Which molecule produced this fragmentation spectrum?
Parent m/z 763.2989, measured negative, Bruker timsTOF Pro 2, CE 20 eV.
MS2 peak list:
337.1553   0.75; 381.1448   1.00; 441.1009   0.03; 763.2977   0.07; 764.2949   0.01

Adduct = [2M-H]-
Formula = C21H22N2O5
Smiles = COc1ccc(C(=O)N2CCCC2)cc1NC(=O)c1cccc(CC(=O)O)c1
